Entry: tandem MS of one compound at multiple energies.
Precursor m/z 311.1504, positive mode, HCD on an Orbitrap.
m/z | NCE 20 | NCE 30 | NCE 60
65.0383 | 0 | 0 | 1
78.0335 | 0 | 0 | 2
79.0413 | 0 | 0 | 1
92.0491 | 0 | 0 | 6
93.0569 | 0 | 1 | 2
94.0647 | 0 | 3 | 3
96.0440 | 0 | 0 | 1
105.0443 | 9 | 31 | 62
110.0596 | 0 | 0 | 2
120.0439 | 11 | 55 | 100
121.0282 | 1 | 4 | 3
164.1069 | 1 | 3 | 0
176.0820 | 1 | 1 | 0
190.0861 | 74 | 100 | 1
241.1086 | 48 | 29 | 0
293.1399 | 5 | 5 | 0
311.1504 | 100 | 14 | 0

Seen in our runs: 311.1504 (C17H19N4O2+) tops the low-energy scan, 120.0439 (C7H6NO+) tops the high-energy scan.
1. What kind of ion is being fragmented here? [M+H]+
2. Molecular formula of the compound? C17H18N4O2
3. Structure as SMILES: CCCC(=O)Nc1ccc(C(=O)NN=Cc2cccnc2)cc1
